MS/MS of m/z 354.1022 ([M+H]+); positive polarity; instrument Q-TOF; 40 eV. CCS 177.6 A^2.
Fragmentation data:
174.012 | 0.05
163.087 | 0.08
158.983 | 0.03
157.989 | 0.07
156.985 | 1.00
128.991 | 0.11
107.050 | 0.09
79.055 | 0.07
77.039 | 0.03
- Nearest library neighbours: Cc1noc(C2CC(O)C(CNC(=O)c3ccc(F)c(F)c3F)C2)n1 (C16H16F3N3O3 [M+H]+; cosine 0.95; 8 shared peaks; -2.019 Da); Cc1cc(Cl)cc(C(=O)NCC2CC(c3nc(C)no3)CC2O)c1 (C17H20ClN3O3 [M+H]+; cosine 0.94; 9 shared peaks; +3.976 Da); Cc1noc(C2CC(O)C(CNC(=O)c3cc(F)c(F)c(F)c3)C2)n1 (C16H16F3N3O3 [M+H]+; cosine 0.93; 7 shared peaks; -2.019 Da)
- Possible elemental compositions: C16H17ClFN3O3 (+1.9 ppm), C12H15F4N5OS (+4.5 ppm), C19H13F2N3O2 (-7.5 ppm), C9H22ClF2N5OS2 (+7.6 ppm); 97 CHNOPSFCl formulas within 10 ppm
- Which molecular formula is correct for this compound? C16H17ClFN3O3
- Which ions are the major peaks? 174.012 C7H6ClFNO+; 163.087 C9H11N2O+; 156.985 C7H3ClFO+; 128.991 C6H3ClF+; 79.055 C6H7+
- Elucidated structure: Cc1noc(C2CC(O)C(CNC(=O)c3cc(F)ccc3Cl)C2)n1
